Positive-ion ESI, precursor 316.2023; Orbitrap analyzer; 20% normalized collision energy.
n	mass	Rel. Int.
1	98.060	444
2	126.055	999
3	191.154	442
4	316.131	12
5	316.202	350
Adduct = [M+H]+
Formula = C18H25N3O2
Precursor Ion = C18H26N3O2+
Fragments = 191.154 C12H19N2+, 126.055 C6H8NO2+, 98.060 C5H8NO+
Class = Organoheterocyclic compounds > Diazinanes > Piperazines
Smiles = Cc1cccc(C)c1N1CCN(C(=O)CN2CCCC2=O)CC1
